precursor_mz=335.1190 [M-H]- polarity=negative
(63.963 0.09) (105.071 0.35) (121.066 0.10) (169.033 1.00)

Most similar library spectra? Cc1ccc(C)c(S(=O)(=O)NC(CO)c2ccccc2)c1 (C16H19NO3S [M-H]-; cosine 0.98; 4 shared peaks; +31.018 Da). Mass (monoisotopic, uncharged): 336.1256. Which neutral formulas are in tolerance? C15H20N4O3S (+2.0 ppm), C13H25N2O4PS (-2.9 ppm), C15H20F4N2S (-6.1 ppm), C9H20ClF3N6O2 (-7.6 ppm); 66 CHNOPSFCl formulas within 10 ppm. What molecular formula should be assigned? C15H20N4O3S. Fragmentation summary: 169.033 C8H9O2S-, 105.071 C8H9-, 63.963 O2S-. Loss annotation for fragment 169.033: C7H10N4O. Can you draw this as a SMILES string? CCc1cccc(S(=O)(=O)Nc2c(C(C)C)n[nH]c2C(N)=O)c1. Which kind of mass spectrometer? Bruker timsTOF Pro 2. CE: 40 eV. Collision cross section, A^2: 174.7.
